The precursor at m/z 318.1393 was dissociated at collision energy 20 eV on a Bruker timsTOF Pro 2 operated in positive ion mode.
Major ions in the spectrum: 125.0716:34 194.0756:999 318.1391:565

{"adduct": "[M+H]+", "formula": "C15H19N5OS", "rdbe": "9", "smiles": "CCc1cc2c(NC(CO)c3ccnn3C)nc(C)nc2s1", "name": "2-({6-ethyl-2-methylthieno[2,3-d]pyrimidin-4-yl}amino)-2-(1-methyl-1H-pyrazol-5-yl)ethan-1-ol"}
